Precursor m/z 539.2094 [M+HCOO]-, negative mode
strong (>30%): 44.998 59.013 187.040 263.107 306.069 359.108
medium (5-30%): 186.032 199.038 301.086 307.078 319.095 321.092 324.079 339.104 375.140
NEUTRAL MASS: 494.2116
FORMULA: C26H32F2O7
FRAGMENTS: 59.013 C2H3O2-; 44.998 CHO2-
NAME: fluocinonide
SMILES: CC(=O)OCC(=O)C12OC(C)(C)OC1CC1C3CC(F)C4=CC(=O)C=CC4(C)C3(F)C(O)CC12C
INSTRUMENT: Orbitrap ID-X
COLLISION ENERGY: 60% (normalized)
